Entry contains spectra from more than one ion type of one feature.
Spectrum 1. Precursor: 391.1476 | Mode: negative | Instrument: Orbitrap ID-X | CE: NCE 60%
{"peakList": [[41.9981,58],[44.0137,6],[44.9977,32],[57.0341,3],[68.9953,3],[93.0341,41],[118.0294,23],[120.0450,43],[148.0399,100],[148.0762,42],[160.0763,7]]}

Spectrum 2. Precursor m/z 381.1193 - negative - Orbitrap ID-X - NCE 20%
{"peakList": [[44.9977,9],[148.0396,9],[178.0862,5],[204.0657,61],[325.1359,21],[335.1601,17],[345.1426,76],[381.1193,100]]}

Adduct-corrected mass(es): 346.1494 from 391.1476 as [M+HCOO]-, 346.1499 from 381.1193 as [M+Cl]-.
Formula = C16H21F3N2O3
Fragments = from the [M+HCOO]- precursor, 148.0762 C9H10NO-, 148.0399 C8H6NO2-, 120.0450 C7H6NO-, 93.0341 C6H5O-, 41.9981 CNO-
Smiles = CC(C)C(NC(=O)NC1c2ccccc2OCC1CO)C(F)(F)F
